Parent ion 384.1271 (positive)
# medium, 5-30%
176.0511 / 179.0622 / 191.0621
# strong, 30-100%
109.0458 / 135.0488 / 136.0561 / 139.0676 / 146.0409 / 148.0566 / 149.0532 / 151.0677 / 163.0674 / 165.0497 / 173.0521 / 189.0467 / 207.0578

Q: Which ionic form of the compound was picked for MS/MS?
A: [M+H]+
Q: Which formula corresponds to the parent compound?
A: C19H15F2N5O2
Q: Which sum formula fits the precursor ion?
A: C19H16F2N5O2+
Q: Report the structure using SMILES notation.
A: Cc1cc(F)ccc1-n1cc(C(=O)Nc2cc3c(cc2F)NC(=O)CC3)nn1
Q: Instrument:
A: Bruker timsTOF Pro 2
Q: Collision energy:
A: 60 eV
Q: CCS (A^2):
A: 203.6
